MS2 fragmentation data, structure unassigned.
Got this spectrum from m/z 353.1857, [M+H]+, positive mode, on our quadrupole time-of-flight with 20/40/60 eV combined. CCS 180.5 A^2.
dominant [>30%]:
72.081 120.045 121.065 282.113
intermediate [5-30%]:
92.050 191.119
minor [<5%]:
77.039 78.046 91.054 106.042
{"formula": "C21H24N2O3", "smiles": "COc1ccc(CCC(=O)Nc2ccccc2C(=O)N2CCCC2)cc1"}
